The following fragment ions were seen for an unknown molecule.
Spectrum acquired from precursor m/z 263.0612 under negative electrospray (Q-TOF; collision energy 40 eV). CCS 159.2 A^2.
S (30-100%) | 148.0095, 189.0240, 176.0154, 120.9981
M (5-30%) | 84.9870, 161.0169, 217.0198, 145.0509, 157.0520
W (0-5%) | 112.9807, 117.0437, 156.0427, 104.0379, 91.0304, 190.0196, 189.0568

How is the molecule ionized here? [M-H]-. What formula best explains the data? C11H12N4O2S. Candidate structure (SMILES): CCOC(=O)CSc1n[nH]c(-c2cccnc2)n1.
